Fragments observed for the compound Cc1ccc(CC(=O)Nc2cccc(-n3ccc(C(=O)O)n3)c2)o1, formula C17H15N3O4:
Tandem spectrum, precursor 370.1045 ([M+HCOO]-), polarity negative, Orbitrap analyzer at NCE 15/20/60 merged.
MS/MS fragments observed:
strong (>30%): 324.0988 [C17H14N3O4-] 280.1092 [C16H14N3O2-]
medium (5-30%): 184.0512 [C10H6N3O-] 133.0402 158.0719 [C9H8N3-] 50.0031 [C3N-]
weak (<5%): 67.0296 [C3H3N2-] 157.0401 [C9H5N2O-] 93.0341 [C6H5O-] 107.0610 156.0561 [C9H6N3-] 117.0454
